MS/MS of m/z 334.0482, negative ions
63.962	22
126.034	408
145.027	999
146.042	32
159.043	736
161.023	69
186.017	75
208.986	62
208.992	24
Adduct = [M-H]-
Candidate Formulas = C12H12F3N3O3S (+1.0 ppm), C14H13ClF3NO3 (+5.6 ppm), C12H15ClF5NS (+6.2 ppm); 94 CHNOPSFCl formulas within 10 ppm
Formula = C12H12F3N3O3S
Smiles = Cc1noc(C(C)NS(=O)(=O)c2cccc(C(F)(F)F)c2)n1
Name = N-[1-(3-methyl-1,2,4-oxadiazol-5-yl)ethyl]-3-(trifluoromethyl)benzene-1-sulfonamide
Instrument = Bruker timsTOF Pro 2
Collision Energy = 60 eV
Ccs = 165.7
